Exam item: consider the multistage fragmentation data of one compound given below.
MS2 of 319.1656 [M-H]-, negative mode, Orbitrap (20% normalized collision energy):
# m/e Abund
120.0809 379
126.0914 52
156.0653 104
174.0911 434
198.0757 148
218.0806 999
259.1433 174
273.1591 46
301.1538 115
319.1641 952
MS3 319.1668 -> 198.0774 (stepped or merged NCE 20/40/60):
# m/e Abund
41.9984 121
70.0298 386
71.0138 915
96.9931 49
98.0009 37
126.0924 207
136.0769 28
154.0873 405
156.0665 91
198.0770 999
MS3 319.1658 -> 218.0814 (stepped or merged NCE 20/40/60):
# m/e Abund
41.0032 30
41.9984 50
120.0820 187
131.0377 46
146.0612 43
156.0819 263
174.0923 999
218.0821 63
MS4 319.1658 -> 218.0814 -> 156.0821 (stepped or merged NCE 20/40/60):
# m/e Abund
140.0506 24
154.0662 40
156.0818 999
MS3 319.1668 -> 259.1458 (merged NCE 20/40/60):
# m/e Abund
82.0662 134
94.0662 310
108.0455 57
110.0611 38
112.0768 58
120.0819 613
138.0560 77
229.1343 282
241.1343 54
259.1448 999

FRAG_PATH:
C17H23N2O4- -(C8H11N)-> C9H12NO4-
C17H23N2O4- -(C5H11NO)-> C12H12NO3- -(CH2O3)-> C11H10N-
C17H23N2O4- -(C2H4O2)-> C15H19N2O2-
1. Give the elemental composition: C17H24N2O4
2. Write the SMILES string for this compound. CCc1ccccc1NC(=O)CC(NCC1CCCO1)C(=O)O
3. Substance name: 4-(2-ethylanilino)-4-oxo-2-(oxolan-2-ylmethylamino)butanoic acid
